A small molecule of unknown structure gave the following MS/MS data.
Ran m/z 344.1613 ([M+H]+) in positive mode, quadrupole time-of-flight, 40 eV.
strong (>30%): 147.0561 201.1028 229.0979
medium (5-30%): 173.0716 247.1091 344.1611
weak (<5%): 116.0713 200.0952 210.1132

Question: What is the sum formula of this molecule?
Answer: C18H21N3O4
Question: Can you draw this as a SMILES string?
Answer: O=C(O)C1CCCN1C(=O)C1CCN(c2nc3ccccc3o2)CC1
Question: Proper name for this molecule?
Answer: 1-[1-(1,3-benzoxazol-2-yl)piperidine-4-carbonyl]pyrrolidine-2-carboxylic acid
